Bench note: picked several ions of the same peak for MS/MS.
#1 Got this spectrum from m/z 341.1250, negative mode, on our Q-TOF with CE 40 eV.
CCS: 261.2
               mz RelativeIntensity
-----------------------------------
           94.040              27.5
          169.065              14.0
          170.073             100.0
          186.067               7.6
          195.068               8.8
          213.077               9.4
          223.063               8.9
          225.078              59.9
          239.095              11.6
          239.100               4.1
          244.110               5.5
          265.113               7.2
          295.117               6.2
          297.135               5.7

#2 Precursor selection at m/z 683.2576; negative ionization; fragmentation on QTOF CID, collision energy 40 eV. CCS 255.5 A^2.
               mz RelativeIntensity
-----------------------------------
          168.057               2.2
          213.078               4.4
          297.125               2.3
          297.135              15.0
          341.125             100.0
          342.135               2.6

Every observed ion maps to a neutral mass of 342.1323 from 341.1250 as [M-H]-, 342.1324 from 683.2576 as [2M-H]-.
FORMULA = C17H18N4O4
FRAGMENTS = from the [M-H]- precursor, 239.095 C13H11N4O-, 225.078 C12H9N4O-, 213.077 C11H9N4O-, 170.073 C10H8N3-, 94.040 C4H4N3-
SMILES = COC1(C(=O)O)CCN(C(=O)c2cccc(Nc3cnccn3)c2)C1
